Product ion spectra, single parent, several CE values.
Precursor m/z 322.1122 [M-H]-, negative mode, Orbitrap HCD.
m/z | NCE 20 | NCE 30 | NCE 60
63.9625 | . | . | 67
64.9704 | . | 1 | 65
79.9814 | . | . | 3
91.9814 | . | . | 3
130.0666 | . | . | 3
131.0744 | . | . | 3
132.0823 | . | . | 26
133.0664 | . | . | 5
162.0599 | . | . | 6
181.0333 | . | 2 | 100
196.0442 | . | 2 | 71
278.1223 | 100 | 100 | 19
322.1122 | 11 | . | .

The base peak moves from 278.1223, C15H20NO2S-, at the lowest energy to 181.0333, C9H9O2S-, at the highest.
FRAGMENTS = 278.1223 C15H20NO2S-; 196.0442 C9H10NO2S-; 181.0333 C9H9O2S-; 64.9704 HO2S-; 63.9625 O2S-
FORMULA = C16H21NO4S
NAME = 2-[1-(2,3-dihydro-1H-indene-5-sulfonyl)piperidin-2-yl]acetic acid
SMILES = O=C(O)CC1CCCCN1S(=O)(=O)c1ccc2c(c1)CCC2
